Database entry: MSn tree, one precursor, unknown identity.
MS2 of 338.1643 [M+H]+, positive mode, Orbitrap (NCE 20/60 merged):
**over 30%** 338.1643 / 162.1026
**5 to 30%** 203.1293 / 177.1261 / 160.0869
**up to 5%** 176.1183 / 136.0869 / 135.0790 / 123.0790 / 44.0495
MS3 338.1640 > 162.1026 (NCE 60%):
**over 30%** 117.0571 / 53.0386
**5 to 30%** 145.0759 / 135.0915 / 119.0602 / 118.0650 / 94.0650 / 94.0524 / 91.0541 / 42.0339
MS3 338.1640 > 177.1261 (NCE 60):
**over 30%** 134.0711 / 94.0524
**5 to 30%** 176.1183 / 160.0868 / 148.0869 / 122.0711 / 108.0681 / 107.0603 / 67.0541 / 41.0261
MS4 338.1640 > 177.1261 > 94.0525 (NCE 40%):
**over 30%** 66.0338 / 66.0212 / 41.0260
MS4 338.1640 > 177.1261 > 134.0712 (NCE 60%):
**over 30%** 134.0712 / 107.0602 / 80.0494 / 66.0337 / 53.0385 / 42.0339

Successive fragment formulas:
C15H24N5O2S+ -(C6H12N2O2S)-> C9H12N3+
C15H24N5O2S+ -(C5H9N2O2S)-> C10H15N3+ -(C5H9N)-> C5H6N2+
C15H24N5O2S+ -(C5H9N2O2S)-> C10H15N3+ -(C3H7)-> C7H8N3+
Formula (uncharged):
C15H23N5O2S
Can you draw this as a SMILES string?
Cc1cc(N2CC3CN(S(=O)(=O)N4CCCC4)CC3C2)ncn1
